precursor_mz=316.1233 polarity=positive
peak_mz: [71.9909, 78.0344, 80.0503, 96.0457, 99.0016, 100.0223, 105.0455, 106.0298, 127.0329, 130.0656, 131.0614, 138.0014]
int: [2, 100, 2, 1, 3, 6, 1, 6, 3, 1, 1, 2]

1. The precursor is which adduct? [M+H]+
2. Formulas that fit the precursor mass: C9H16F3N5O4 (+1.9 ppm), C15H17N5OS (+2.0 ppm), C16H18N3O2P (+7.5 ppm), C9H17ClF3N7 (-8.2 ppm), C8H22N5O4PS (+9.6 ppm); 43 CHNOPSFCl formulas within 10 ppm
3. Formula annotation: C15H17N5OS
4. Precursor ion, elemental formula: C15H18N5OS+
5. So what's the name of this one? 3-cyclopropyl-N-[1-(pyridine-2-carbonyl)pyrrolidin-3-yl]-1,2,4-thiadiazol-5-amine
6. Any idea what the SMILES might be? C1CC1c1nsc(NC2CCN(C(=O)c3ccccn3)C2)n1
7. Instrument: Bruker timsTOF Pro 2
8. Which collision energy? 60 eV
9. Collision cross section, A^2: 170.8
